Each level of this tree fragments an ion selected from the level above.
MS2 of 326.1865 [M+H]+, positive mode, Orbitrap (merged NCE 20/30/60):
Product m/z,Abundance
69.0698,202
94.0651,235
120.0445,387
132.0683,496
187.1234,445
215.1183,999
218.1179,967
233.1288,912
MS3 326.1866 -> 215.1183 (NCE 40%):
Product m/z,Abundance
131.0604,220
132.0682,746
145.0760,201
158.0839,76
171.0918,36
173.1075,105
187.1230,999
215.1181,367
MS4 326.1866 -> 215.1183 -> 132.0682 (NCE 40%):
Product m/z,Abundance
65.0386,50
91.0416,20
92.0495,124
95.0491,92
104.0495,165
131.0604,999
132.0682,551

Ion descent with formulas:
C19H24N3O2+ -(C6H9NO)-> C13H15N2O+ -(C5H7O)-> C8H8N2+
formula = C19H23N3O2
class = Benzenoids > Benzene and substituted derivatives > Anilides
smiles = Nc1ccccc1NC(=O)CCCCCC(=O)Nc1ccccc1
